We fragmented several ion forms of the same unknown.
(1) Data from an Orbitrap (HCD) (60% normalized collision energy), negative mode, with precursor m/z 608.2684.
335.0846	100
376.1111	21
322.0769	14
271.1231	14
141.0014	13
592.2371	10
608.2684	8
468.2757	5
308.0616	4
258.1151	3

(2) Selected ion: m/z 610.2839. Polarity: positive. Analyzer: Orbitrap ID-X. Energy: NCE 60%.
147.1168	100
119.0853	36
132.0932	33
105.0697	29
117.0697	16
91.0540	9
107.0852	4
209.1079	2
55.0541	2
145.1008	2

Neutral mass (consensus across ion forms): 609.2757 from 608.2684 as [M-H]-, 609.2766 from 610.2839 as [M+H]+
Q: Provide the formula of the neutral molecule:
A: C35H39N5O3S
Q: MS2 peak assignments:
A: from the [M-H]- precursor, 592.2371 C34H34N5O3S-, 468.2757 C29H34N5O-, 335.0846 C19H15N2O2S-, 141.0014 C6H5O2S-
Q: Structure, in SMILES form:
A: CCn1c(CCCc2ccc(-c3ccc(NS(=O)(=O)c4ccccc4)cn3)cc2)nn(Cc2ccc(C(C)(C)C)cc2)c1=O
